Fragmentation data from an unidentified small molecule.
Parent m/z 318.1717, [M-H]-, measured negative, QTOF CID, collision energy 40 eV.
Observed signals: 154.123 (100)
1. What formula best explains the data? C18H25NO4
2. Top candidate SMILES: CN(Cc1ccc(OCC(=O)O)cc1)C(=O)C1CCCCCC1
3. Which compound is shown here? 2-{4-[(1-cycloheptyl-N-methylformamido)methyl]phenoxy}acetic acid
